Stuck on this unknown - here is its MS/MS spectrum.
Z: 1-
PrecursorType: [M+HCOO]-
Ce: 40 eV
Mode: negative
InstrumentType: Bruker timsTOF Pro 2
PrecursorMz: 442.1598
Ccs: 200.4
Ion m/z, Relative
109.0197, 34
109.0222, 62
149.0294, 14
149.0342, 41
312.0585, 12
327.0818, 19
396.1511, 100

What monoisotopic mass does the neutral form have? 397.1613
Interpret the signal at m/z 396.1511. C19H21F3N3O3-
What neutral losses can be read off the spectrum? CH2O2 (formic acid from the adduct) to 396.1511
Molecular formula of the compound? C19H22F3N3O3
Calc. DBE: 9
Report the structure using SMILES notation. COc1ccc(CNC(=O)c2cnn(CC(F)(F)F)c2)cc1OC1CCCC1
Known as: N-{[3-(cyclopentyloxy)-4-methoxyphenyl]methyl}-1-(2,2,2-trifluoroethyl)-1H-pyrazole-4-carboxamide
